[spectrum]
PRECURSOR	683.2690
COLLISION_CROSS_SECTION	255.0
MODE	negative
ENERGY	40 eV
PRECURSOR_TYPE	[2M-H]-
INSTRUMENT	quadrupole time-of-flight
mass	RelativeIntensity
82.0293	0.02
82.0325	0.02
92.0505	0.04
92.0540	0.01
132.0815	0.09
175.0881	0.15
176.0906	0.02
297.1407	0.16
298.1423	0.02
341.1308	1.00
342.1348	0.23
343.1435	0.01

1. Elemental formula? C19H19FN2O3
2. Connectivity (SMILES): O=C(O)C1CCC(=O)N(CCc2ccc(F)cc2)C1c1ccncc1
